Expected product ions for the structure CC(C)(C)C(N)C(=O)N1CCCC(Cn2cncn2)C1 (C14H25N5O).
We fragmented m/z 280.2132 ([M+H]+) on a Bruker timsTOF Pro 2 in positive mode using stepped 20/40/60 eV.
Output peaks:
86.0970:35 98.0972:21 167.1299:100 280.2129:33
Ion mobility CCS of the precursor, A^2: 160.7
